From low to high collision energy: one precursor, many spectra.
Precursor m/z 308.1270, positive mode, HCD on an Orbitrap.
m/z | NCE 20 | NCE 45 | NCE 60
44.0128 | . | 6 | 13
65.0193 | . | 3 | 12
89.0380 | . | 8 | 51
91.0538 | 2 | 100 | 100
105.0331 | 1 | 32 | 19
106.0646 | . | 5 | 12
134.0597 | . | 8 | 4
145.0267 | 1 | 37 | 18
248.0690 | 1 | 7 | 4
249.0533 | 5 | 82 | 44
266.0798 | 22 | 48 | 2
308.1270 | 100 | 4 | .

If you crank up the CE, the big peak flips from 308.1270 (C14H18F4NO2+) to 91.0538 (C7H7+).
Question: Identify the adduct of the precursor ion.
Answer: [M+H]+
Question: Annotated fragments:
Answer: 266.0798 C11H12F4NO2+; 249.0533 C11H9F4O2+; 145.0267 C4H5F4O+; 106.0646 C7H8N+; 105.0331 C7H5O+; 91.0538 C7H7+; 89.0380 C7H5+; 65.0193 C2H3F2+
Question: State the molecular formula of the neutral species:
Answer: C14H17F4NO2
Question: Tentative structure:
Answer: CC(C)NC(=O)c1ccc(COCC(F)(F)C(F)F)cc1
Question: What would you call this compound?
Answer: N-isopropyl-4-[(2,2,3,3-tetrafluoropropoxy)methyl]benzamide
